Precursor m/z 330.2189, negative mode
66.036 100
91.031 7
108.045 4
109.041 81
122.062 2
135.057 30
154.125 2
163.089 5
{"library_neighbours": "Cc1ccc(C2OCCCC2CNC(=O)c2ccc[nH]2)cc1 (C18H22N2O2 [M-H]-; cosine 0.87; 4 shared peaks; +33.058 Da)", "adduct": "[M-H]-", "candidate_formulas": "C19H29N3O2 (+0.6 ppm), C12H29N9S (-1.5 ppm), C17H34NO3P (-4.4 ppm), C16H33N3O2S (-9.6 ppm); 12 CHNOPSFCl formulas within 10 ppm", "formula": "C19H29N3O2", "precursor_ion": "C19H28N3O2-", "name": "N-[1-(2-cyclopentyl-2-methylpropanoyl)piperidin-4-yl]-1H-pyrrole-2-carboxamide", "smiles": "c1(C(=O)NC2CCN(C(=O)C(C)(C)C3CCCC3)CC2)ccc[nH]1", "instrument": "Bruker timsTOF Pro 2", "collision_energy": "60 eV", "ccs": "194.0"}
